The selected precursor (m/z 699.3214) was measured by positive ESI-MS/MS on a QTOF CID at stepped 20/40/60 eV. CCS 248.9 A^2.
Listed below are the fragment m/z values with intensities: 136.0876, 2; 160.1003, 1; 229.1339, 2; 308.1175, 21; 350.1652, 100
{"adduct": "[2M+H]+", "formula": "C16H23N5O2S", "smiles": "CC(C)n1cnnc1C1CCCN(c2ccc(S(C)(=O)=O)cn2)C1"}
